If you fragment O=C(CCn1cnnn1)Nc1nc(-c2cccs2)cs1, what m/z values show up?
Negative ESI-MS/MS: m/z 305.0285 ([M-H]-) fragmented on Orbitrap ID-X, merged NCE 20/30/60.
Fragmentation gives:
69.0201:100 180.9891:71 305.0277:55 71.9908:5 222.9992:4 42.0093:3 234.9995:3 57.9750:2
